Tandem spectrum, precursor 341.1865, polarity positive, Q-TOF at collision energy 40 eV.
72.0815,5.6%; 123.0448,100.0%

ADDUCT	[M+H]+
NEUTRAL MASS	340.1787
FORMULA	C20H24N2O3
FRAGMENTS	123.0448 C7H7O2+, 72.0815 C4H10N+
RDBE	10
SMILES	c1cccc(CC(NC(=O)c2cc(C)oc2C)C(=O)N2CCCC2)c1
